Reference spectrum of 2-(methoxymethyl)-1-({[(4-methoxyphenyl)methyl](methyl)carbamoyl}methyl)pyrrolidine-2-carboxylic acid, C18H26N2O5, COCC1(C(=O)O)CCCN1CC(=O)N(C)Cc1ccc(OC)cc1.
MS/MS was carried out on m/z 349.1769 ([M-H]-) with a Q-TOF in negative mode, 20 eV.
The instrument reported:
strong (>30%): 273.1615 349.1775
medium (5-30%): 154.0860 170.0818 176.0712 198.0777 216.1394 243.1145 258.1375
weak (<5%): 122.0612 134.0607 317.1509
CCS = 187.2
